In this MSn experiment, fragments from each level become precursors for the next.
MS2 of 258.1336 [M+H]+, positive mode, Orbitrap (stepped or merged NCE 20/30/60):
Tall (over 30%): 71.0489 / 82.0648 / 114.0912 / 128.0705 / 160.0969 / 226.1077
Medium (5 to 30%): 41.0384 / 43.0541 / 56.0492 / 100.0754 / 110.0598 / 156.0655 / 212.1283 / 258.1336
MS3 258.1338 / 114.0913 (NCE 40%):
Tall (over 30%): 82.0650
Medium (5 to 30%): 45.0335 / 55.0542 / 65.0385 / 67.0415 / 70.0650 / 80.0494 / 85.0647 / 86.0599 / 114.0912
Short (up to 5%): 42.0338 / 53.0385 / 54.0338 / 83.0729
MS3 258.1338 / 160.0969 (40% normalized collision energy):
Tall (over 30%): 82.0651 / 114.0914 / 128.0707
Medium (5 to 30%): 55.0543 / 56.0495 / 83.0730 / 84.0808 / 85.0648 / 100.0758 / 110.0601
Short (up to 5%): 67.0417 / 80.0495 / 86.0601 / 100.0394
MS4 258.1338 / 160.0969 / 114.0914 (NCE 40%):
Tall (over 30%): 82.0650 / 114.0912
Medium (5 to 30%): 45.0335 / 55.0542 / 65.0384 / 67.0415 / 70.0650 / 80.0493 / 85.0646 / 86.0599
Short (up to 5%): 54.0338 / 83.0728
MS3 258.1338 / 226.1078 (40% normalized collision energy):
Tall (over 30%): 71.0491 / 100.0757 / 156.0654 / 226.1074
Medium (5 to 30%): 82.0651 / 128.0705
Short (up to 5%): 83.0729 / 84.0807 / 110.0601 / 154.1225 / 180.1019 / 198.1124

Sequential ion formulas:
C12H20NO5+, minus C6H8O4 gives C6H12NO+
C12H20NO5+, minus C5H6O2 gives C7H14NO3+, minus CH2O2 gives C6H12NO+
C12H20NO5+, minus CH4O gives C11H16NO4+
Q: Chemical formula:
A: C12H19NO5
Q: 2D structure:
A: O=C(C1CCCO1)N1CCCC1(COC)C(=O)O
